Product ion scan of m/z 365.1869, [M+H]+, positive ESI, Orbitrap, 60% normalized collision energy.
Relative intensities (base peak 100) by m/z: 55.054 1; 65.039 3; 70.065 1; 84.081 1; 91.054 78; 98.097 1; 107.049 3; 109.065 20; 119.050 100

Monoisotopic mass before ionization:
364.1787
State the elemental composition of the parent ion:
C22H25N2O3+
Annotated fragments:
119.050 C8H7O+; 109.065 C7H9O+; 91.054 C7H7+
Which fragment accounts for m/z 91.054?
C7H7+
For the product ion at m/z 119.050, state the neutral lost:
C14H18N2O2
Any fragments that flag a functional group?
91.054 = benzyl/tropylium
What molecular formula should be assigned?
C22H24N2O3
What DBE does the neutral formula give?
12
Substructure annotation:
amide, benzene ring, piperidine
Output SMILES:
Cc1ccccc1C(=O)NC1CCN(C(=O)C2COc3ccccc32)CC1
